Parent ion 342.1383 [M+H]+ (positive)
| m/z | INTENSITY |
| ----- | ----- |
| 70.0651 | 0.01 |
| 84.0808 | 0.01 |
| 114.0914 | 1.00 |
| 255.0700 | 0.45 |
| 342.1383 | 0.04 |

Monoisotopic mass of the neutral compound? 341.1310. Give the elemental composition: C17H19N5OS. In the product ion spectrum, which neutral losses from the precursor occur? C4H9NO (morpholine) to 255.0700. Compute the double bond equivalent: 11. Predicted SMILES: c1ccc(-c2cc(SCCN3CCOCC3)n3ncnc3n2)cc1. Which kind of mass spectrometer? Orbitrap ID-X. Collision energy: 30% (normalized).
